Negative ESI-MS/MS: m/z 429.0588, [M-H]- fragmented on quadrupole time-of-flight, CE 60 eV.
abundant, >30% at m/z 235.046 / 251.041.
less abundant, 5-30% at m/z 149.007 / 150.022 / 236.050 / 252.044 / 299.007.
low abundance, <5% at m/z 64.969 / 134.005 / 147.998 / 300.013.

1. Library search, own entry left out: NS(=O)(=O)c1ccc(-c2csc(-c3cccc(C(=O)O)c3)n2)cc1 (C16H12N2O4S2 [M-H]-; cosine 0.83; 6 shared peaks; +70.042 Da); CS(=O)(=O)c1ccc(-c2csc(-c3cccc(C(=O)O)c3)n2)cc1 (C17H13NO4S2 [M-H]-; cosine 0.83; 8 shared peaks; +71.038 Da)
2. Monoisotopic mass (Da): 430.0657
3. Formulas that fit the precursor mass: C20H18N2O5S2 (+0.8 ppm), C11H22Cl2F2N4O5S (+1.1 ppm), C15H22Cl2F5O2P (+1.4 ppm), C19H23ClO5S2 (-3.4 ppm), C17H23Cl2F2O4P (-4.3 ppm); 330 CHNOPSFCl formulas within 10 ppm
4. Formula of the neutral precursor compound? C20H18N2O5S2
5. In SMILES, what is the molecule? O=C(O)c1cccc(-c2nc(-c3ccc(S(=O)(=O)N4CCOCC4)cc3)cs2)c1
6. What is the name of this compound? 3-{4-[4-(morpholine-4-sulfonyl)phenyl]-1,3-thiazol-2-yl}benzoic acid
